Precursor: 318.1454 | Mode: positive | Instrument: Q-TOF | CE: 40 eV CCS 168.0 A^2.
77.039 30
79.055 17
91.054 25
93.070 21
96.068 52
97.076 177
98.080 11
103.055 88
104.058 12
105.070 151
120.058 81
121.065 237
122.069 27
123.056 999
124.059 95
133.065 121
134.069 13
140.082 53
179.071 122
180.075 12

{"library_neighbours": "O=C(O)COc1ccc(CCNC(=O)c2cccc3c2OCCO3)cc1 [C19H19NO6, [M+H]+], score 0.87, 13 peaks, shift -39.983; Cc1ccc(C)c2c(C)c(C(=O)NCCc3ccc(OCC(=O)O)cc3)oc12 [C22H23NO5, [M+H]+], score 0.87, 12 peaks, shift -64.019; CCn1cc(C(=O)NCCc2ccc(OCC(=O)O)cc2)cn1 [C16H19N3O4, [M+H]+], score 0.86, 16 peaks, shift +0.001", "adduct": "[M+H]+", "formula": "C16H19N3O4", "smiles": "Cc1c(C(=O)NCCc2ccc(OCC(=O)O)cc2)cnn1C"}
